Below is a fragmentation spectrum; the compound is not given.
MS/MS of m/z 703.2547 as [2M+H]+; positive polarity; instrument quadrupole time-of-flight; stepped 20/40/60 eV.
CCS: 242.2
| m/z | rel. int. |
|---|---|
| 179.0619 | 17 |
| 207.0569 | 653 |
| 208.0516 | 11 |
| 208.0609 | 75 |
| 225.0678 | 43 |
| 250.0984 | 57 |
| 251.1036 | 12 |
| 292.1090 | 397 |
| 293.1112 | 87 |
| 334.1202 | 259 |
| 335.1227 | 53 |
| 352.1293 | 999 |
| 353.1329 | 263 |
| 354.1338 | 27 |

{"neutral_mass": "351.1230", "fragments": "292.1090 C14H15FN3O3+, 250.0984 C12H13FN3O2+, 207.0569 C10H8FN2O2+", "formula": "C16H18FN3O5", "rdbe": "9", "groups": "carboxylic acid, amide, urea, benzene ring, morpholine, aryl fluoride", "smiles": "O=C(O)CC1COCCN1C(=O)c1cc(N2CCNC2=O)ccc1F"}
